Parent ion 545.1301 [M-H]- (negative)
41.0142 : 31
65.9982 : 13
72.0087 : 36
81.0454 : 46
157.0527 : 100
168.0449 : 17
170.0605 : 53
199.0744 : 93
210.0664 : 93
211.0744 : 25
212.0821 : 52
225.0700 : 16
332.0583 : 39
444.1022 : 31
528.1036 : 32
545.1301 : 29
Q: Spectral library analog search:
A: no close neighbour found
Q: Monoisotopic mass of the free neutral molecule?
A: 546.1394
Q: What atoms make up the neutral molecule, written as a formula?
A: C25H22ClF3N6O3
Q: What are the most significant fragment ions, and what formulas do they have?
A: 528.1036 C25H18ClF3N5O3-; 212.0821 C12H10N3O-; 210.0664 C12H8N3O-; 81.0454 C4H5N2-; 72.0087 C2H2NO2-
Q: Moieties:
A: carboxylic acid; primary amine; benzene ring; pyrazole; pyrimidine; trifluoromethyl; aryl chloride
Q: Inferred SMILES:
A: Cc1ccn(-c2cc(Cl)ccc2C(Oc2cc(-c3ccc(CC(N)C(=O)O)cc3)nc(N)n2)C(F)(F)F)n1
Q: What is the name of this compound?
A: Telotristat
Q: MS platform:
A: Orbitrap ID-X, MSn scans merged into one pseudo-MS2
Q: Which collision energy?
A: stepped or merged NCE 20/30/40/60
